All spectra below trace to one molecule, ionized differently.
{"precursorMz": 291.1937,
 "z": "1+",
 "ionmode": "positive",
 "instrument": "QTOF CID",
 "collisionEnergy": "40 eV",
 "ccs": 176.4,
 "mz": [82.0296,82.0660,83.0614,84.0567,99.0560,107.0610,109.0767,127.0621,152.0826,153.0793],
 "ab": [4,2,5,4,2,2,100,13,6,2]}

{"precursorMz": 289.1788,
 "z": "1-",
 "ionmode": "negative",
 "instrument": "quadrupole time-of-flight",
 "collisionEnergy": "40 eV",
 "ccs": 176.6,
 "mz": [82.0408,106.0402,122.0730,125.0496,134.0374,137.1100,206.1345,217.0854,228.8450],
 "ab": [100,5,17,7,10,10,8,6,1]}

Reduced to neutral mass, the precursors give 290.1864 from 291.1937 as [M+H]+; 290.1861 from 289.1788 as [M-H]-.
{"formula": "C14H22N6O", "fragments": "from the [M-H]- precursor, 137.1100 C8H13N2-, 134.0374 C6H4N3O-, 125.0496 C4H5N4O-, 122.0730 C6H8N3-, 82.0408 C3H4N3-", "smiles": "Cc1nn(C(C)(C)C)cc1C(C)NC(=O)c1cnnn1C"}
